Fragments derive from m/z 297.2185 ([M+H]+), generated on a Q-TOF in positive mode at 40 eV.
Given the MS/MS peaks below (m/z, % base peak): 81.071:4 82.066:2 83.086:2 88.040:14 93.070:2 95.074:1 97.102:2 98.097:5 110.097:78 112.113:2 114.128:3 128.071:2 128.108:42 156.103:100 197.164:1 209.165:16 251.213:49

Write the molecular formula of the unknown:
C16H28N2O3
Structure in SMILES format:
CC1CCCC(C(=O)O)N1CC(=O)NCC1CCCCC1
